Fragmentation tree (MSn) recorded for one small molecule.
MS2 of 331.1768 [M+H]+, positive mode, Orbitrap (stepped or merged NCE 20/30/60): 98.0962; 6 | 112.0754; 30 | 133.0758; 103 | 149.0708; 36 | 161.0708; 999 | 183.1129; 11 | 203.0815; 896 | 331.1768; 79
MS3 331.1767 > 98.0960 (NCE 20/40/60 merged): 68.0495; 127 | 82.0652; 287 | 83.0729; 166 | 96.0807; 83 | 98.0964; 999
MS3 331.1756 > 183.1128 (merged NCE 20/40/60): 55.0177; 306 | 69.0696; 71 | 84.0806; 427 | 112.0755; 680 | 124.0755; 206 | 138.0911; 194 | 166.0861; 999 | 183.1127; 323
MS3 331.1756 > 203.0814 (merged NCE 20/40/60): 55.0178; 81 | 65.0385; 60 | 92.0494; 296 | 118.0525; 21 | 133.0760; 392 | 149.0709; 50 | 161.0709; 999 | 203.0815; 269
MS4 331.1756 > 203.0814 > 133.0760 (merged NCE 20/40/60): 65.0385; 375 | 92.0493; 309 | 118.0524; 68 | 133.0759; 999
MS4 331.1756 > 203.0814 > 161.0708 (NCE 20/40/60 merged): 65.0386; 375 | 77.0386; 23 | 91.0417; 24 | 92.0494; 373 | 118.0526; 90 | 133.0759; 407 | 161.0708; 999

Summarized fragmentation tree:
C17H23N4O3+ -(C11H11N3O3)-> C6H12N+
C17H23N4O3+ -(C8H8N2O)-> C9H15N2O2+
C17H23N4O3+ -(C6H12N2O)-> C11H11N2O2+ -(C3H2O2)-> C8H9N2+
C17H23N4O3+ -(C6H12N2O)-> C11H11N2O2+ -(C2H2O)-> C9H9N2O+
{"formula": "C17H22N4O3", "smiles": "C(=O)(CCn1c(=O)n(C)c2ccccc21)N1CCCC(C(N)=O)C1"}
